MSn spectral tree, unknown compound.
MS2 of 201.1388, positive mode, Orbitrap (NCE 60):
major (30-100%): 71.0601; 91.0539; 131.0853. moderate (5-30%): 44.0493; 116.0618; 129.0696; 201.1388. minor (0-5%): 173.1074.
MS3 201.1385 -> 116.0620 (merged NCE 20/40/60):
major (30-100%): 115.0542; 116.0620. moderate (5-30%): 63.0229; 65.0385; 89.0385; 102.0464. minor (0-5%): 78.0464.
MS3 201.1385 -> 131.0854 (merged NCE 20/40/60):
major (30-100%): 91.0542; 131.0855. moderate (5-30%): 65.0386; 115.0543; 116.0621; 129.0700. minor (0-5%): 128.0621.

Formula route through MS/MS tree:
C13H17N2+ -(C4H9N2)-> C9H8+
C13H17N2+ -(C3H6N2)-> C10H11+
1. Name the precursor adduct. [M+H]+
2. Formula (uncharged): C13H16N2
3. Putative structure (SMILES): c1ccc2c(c1)CCCC2C1=NCCN1
4. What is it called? Lopac-T-4264
